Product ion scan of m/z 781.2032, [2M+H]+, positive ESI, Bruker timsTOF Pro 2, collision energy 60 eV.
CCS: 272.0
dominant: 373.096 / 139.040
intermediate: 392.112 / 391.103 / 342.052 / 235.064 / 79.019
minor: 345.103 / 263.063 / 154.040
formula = C19H19ClN2O5
rdbe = 11
groups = carboxylic acid; amide; lactam; benzene ring; furan; aryl chloride
smiles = Cc1oc(CNC(=O)C2CC(=O)N(C)C2c2cccc(Cl)c2)cc1C(=O)O
